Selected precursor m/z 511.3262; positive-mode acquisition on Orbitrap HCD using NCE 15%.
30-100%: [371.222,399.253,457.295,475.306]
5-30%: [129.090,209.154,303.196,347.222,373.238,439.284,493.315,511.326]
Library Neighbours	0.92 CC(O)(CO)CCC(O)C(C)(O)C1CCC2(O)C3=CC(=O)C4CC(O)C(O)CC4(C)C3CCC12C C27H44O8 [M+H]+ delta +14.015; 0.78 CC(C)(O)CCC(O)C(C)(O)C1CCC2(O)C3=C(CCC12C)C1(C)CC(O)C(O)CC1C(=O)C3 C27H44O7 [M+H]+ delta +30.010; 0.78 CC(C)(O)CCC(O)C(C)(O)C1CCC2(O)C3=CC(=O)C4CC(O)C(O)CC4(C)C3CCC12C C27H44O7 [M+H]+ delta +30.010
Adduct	[M+H]+
Neutral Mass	510.3193
Formula	C28H46O8
Neutral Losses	H4O2 (two waters) to 475.306
Class	Steroids and steroid derivatives / Bile acids, alcohols and derivatives
Smiles	CC(CC(O)C(C)(O)C1CCC2(O)C3=CC(=O)C4CC(O)C(O)CC4(C)C3CCC12C)C(C)(O)CO
Reported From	Chenopodium quinoa
